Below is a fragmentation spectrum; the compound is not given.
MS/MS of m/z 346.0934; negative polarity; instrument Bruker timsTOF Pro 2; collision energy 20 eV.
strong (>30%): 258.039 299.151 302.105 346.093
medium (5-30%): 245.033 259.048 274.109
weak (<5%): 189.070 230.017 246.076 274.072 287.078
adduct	[M-H]-
fragments	302.105 C16H16NO5-; 274.109 C15H16NO4-; 258.039 C13H8NO5-
neutral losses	CO2 (carbon dioxide) to 302.105, C4H8O2 (C4H8O2) to 258.039
formula	C17H17NO7
name	5-{[(8-methoxy-2,3-dihydro-1,4-benzodioxin-6-yl)formamido]methyl}-2-methylfuran-3-carboxylic acid
smiles	COc1cc(C(=O)NCc2cc(C(=O)O)c(C)o2)cc2c1OCCO2
